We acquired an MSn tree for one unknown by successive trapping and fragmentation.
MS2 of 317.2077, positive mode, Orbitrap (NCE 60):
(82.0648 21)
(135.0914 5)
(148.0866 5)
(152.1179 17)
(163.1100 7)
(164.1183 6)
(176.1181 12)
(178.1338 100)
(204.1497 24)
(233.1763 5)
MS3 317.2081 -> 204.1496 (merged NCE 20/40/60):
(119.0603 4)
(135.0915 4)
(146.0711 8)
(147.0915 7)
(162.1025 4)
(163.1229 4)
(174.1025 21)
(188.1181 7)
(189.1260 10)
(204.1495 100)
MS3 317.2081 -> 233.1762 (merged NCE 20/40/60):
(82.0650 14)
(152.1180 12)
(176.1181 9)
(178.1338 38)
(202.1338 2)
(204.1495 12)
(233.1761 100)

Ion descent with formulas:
C16H25N6O+ -(C4H7N3O)-> C12H18N3+
C16H25N6O+ -(C3H4N2O)-> C13H21N4+
1. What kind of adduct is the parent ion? [M+H]+
2. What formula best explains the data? C16H24N6O
3. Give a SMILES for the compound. CCc1c(C)nc(C)nc1N1CCN(Cc2nnc(C)o2)CC1
